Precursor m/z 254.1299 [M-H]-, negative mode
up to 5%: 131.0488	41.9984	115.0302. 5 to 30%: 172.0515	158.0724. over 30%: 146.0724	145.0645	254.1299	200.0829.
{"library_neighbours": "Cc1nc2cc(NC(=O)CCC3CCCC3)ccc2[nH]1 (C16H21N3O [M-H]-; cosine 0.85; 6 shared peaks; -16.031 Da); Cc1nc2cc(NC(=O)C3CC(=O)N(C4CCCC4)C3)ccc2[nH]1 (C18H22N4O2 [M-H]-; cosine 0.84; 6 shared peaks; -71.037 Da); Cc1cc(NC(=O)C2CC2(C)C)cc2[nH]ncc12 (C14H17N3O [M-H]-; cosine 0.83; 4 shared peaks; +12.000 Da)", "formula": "C15H17N3O", "precursor_ion": "C15H16N3O-", "smiles": "Cc1nc2ccc(NC(=O)C3CC4CC4C3)cc2[nH]1", "instrument": "Orbitrap ID-X, MSn scans merged into one pseudo-MS2", "collision_energy": "stepped or merged NCE 20/40/45/60"}
